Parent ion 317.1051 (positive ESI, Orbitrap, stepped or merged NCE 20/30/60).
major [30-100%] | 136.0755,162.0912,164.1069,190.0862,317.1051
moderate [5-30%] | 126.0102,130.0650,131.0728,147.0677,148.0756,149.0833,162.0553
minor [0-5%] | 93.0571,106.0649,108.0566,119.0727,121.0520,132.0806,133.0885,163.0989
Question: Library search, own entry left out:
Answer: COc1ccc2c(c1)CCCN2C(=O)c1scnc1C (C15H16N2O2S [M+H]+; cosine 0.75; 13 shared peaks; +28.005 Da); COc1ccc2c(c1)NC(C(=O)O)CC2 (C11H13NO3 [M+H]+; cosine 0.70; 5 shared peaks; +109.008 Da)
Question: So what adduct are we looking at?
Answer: [M+H]+
Question: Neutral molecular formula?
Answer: C17H17ClN2O2
Question: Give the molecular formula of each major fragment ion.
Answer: 164.1069 C10H14NO+, 162.0912 C10H12NO+, 136.0755 C8H10NO+
Question: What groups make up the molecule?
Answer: methoxy; urea; benzene ring; aryl chloride
Question: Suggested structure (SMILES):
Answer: c12cc(OC)ccc1N(C(=O)Nc1ccc(Cl)cc1)CCC2
